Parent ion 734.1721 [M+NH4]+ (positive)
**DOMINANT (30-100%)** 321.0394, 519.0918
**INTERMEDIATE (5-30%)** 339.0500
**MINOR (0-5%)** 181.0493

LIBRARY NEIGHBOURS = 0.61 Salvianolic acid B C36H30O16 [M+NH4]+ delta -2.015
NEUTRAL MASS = 716.1377
FORMULA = C36H28O16
PRECURSOR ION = C36H32NO16+
FRAGMENTS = 519.0918 C27H19O11+, 339.0500 C18H11O7+, 321.0394 C18H9O6+
CLASS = Phenylpropanoids and polyketides > 2-arylbenzofuran flavonoids
NP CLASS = Shikimates and Phenylpropanoids / Lignans
GROUPS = carboxylic acid, ester, phenol, benzene ring, furan
SMILES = O=C(C=Cc1cc(O)c2oc(-c3ccc(O)c(O)c3)c(C(=O)OC(Cc3ccc(O)c(O)c3)C(=O)O)c2c1)OC(Cc1ccc(O)c(O)c1)C(=O)O
NAME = Schizotenuin A
MAIN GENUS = Lycopus
INSTRUMENT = Orbitrap ID-X
COLLISION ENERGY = NCE 15%
